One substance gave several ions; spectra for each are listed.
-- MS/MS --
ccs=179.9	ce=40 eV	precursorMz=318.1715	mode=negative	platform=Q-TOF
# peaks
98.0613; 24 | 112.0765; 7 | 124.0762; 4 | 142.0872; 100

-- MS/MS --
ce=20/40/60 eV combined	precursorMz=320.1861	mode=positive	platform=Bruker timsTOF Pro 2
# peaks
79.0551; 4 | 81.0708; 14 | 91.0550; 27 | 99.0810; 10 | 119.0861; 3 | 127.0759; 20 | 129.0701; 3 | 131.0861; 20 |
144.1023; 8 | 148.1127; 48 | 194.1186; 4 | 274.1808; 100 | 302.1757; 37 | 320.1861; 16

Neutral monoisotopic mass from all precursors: 319.1788 from 318.1715 as [M-H]-, 319.1788 from 320.1861 as [M+H]+.
1. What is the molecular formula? C18H25NO4
2. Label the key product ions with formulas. from the [M+H]+ precursor, 302.1757 C18H24NO3+, 274.1808 C17H24NO2+, 148.1127 C10H14N+, 127.0759 C7H11O2+, 91.0550 C7H7+
3. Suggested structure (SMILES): CC1CC(C(=O)NCC(CC)(C(=O)O)c2ccccc2)CCO1
